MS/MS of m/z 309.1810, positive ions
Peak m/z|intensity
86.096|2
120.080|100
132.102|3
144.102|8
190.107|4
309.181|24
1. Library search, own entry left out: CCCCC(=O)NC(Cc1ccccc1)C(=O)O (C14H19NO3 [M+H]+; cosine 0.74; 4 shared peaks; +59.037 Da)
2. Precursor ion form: [M+H]+
3. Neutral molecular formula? C16H24N2O4
4. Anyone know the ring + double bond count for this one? 6
5. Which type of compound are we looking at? Peptidomimetics / Hybrid peptides
6. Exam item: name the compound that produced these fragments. Bestatin
7. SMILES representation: CC(C)CC(NC(=O)C(O)C(N)Cc1ccccc1)C(=O)O
8. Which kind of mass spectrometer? Orbitrap ID-X
9. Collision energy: 20% (normalized)
